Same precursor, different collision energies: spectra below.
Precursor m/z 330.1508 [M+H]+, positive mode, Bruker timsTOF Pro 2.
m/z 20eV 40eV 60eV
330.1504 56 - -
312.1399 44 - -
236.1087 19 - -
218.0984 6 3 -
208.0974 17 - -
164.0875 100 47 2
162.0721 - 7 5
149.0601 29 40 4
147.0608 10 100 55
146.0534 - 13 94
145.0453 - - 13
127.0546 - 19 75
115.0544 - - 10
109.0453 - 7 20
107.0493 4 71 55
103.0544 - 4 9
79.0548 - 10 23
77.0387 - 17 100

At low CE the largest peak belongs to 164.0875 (C10H11FN+); by high CE, 77.0387 (C6H5+) is largest.
FRAGMENTS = 312.1399 C19H19FNO2+; 236.1087 C13H15FNO2+; 208.0974 C11H14NO3+; 164.0875 C10H11FN+; 149.0601 C9H9O2+; 147.0608 C10H8F+; 146.0534 C10H7F+; 145.0453 C10H6F+
FORMULA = C19H20FNO3
SMILES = c1ccccc1OCCC(=O)N1CC(O)CC1c1ccc(F)cc1
